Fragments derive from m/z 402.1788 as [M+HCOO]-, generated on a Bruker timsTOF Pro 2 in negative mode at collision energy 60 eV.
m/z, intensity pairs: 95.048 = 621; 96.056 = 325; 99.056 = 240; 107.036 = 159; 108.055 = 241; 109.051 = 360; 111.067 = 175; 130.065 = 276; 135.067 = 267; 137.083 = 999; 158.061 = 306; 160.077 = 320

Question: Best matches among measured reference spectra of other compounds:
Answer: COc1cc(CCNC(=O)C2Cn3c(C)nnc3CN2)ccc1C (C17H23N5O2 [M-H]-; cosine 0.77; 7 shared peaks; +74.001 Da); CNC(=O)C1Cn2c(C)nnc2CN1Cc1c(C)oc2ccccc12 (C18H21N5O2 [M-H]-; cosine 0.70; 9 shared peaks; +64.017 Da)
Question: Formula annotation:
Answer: C18H23N5O3
Question: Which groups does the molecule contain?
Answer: amide, methoxy, benzene ring
Question: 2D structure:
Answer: CNC(=O)C1Cn2c(C)nnc2CN1C(=O)CCc1ccccc1OC
